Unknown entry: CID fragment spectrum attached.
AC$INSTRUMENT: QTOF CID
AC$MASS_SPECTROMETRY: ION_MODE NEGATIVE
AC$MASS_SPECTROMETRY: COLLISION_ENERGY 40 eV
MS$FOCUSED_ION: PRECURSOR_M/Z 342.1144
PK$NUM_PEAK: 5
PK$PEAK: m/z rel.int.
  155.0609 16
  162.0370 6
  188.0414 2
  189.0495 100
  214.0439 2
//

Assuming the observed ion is [M-H]-, M is 342.1144 + 1.0073 = 343.1217 Da.
Of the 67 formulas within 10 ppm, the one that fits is C15H17N7OS (+0.4 ppm, RDBE 11).
Assigned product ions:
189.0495 C10H9N2S-, loss of C5H7N5O
162.0370 C9H8NS-, loss of C6H8N6O
Here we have 1-[1-(1-methyl-1H-1,2,3,4-tetrazol-5-yl)ethyl]-3-[5-(2-methylphenyl)-1,3-thiazol-2-yl]urea, C15H17N7OS, whose SMILES is Cc1ccccc1-c1cnc(NC(=O)NC(C)c2nnnn2C)s1.
